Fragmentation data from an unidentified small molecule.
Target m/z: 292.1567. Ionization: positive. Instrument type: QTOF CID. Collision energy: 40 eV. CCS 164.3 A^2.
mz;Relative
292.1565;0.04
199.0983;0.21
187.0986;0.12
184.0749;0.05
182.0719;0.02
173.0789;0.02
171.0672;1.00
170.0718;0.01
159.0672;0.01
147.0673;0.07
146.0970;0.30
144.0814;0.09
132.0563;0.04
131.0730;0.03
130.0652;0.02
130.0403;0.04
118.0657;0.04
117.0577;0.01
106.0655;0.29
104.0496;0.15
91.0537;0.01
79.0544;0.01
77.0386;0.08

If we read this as [M+H]+, the neutral should be 292.1567 - 1.0073 = 291.1494 Da.
Q: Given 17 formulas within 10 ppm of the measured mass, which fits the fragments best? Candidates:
C14H18FN5O -0.4 ppm, 98%
C14H26FNS2 +1.2 ppm, 48%
C17H17N5 +3.5 ppm, 99%
C14H21N5S -8.0 ppm, 98%
With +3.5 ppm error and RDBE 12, C17H17N5 fits the fragments better than the alternatives.
Going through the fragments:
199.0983 C11H11N4+, loss of C6H7N
187.0986 C10H11N4+, loss of C7H7N
171.0672 C9H7N4+, loss of C8H11N
147.0673 C7H7N4+, loss of C10H11N
146.0970 C10H12N+, loss of C7H6N4
144.0814 C10H10N+, loss of C7H8N4
106.0655 C7H8N+, loss of C10H10N4
104.0496 C7H6N+, loss of C10H12N4
77.0386 C6H5+, loss of C11H13N5; phenyl
Confirmed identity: 1-phenyl-N-{pyrido[2,3-b]pyrazin-6-yl}pyrrolidin-3-amine, C17H17N5, c1ccc(N2CCC(Nc3ccc4nccnc4n3)C2)cc1
